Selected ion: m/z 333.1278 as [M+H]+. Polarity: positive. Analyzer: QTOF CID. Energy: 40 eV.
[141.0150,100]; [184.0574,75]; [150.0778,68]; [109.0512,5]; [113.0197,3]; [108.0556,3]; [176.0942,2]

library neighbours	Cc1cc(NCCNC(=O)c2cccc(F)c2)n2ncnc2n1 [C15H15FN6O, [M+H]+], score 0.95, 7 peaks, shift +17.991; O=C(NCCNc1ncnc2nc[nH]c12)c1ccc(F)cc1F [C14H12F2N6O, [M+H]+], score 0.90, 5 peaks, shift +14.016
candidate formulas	C17H17F5O (+1.7 ppm), C15H14F2N6O (+2.4 ppm), C9H16F4N6O3 (-4.4 ppm), C12H25ClO8 (-9.9 ppm); 74 CHNOPSFCl formulas within 10 ppm
formula	C15H14F2N6O
precursor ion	C15H15F2N6O+
smiles	Cc1cc(NCCNC(=O)c2ccc(F)cc2F)n2ncnc2n1
